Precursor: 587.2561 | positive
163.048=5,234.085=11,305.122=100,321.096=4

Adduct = [2M+Na]+
Formula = C12H18N4O4
Precursor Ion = C24H36N8NaO8+
Smiles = CC(NC(=O)CN(C)C(=O)C(C)n1cccn1)C(=O)O
Instrument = Bruker timsTOF Pro 2
Collision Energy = stepped 20/40/60 eV
Ccs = 219.3
